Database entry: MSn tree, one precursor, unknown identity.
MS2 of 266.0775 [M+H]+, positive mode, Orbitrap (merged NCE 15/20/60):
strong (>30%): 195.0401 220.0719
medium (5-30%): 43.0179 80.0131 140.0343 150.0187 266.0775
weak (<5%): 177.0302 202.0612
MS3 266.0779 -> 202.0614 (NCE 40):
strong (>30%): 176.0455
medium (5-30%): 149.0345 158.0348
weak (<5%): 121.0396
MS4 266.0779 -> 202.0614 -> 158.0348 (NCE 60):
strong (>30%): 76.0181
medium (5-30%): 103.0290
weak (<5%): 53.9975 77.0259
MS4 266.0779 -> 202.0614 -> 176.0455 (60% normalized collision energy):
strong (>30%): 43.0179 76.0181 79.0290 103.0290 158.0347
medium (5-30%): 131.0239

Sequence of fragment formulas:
C11H12N3O5+ -(CH4O3)-> C10H8N3O2+ -(C2H4O)-> C8H4N3O+
C11H12N3O5+ -(CH4O3)-> C10H8N3O2+ -(C2H2)-> C8H6N3O2+
Question: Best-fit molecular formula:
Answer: C11H11N3O5
Question: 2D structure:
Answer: Cc1oc2nc[nH]c(=O)c2c1C(=O)NC(C)C(=O)O
